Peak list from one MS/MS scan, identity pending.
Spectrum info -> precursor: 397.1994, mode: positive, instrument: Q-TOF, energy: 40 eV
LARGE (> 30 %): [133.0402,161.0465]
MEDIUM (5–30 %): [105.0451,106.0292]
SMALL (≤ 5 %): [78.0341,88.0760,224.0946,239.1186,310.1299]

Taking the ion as [M+H]+, the neutral mass is 397.1994 - 1.0073 = 396.1921 Da.
Tolerance 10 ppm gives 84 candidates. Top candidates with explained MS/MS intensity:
C17H25FN6O4 0.0 ppm, 99%
C11H26FN10O3P +2.6 ppm, 100%
C20H24N6O3 +2.9 ppm, 100%
C20H24F4N4 -4.0 ppm, 99%
Tied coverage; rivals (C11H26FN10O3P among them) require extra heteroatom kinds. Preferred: C20H24N6O3, +2.9 ppm, RDBE 12.
Key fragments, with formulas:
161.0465 C7H5N4O+, loss of C13H20N2O2
78.0341 C5H4N+, loss of C15H21N5O3
Cleavage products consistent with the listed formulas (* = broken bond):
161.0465 *C(=O)c1cnc2c(c1)nnn2C
ID: COc1ccc(C(CNC(=O)c2cnc3c(c2)nnn3C)N2CCOCC2)cc1  FORMULA: C20H24N6O3
